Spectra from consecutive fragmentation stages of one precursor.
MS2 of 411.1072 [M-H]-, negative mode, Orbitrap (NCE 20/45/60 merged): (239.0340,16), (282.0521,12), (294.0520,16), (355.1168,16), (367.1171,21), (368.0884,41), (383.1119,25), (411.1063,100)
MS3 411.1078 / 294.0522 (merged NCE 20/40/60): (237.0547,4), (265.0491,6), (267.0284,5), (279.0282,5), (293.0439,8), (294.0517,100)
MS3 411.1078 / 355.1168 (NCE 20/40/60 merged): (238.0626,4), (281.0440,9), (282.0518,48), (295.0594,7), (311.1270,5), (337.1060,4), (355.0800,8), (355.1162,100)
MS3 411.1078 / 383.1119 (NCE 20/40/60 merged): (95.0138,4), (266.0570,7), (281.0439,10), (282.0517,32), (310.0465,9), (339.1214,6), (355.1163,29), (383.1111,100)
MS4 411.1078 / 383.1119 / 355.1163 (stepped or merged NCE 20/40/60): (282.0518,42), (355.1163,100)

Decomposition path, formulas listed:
C22H19O8-, minus C5H9O3 gives C17H10O5-
C22H19O8-, minus C2O2 gives C20H19O6-
C22H19O8-, minus CO gives C21H19O7-, minus CO gives C20H19O6-
{"formula": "C22H20O8", "class": "Organoheterocyclic compounds > Benzopyrans > 1-benzopyrans", "name": "Austocystin D", "smiles": "c12c(O)c3c(cc1oc1c(CCC(C)(C)O)ccc(O)c1c2=O)OC1OC=CC31O"}
